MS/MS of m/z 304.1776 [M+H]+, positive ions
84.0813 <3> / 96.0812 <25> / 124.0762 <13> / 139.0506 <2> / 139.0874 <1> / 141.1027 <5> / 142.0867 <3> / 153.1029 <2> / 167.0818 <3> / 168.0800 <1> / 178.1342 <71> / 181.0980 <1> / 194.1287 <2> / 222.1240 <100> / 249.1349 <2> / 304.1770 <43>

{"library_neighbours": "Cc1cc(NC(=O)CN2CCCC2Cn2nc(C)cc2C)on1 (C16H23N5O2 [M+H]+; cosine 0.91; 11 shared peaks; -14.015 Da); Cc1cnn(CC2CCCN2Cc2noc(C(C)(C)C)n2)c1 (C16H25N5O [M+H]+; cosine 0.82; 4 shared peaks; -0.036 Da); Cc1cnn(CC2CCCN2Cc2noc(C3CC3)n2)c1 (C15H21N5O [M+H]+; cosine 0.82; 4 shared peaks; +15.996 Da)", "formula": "C15H21N5O2", "rdbe": "8", "groups": "amide, tertiary amine, pyrrolidine, pyrazole", "smiles": "C(=O)(CN1CCCC1Cn1cc(C)cn1)Nc1cc(C)no1", "instrument": "Bruker timsTOF Pro 2", "collision_energy": "20 eV", "ccs": "175.5"}
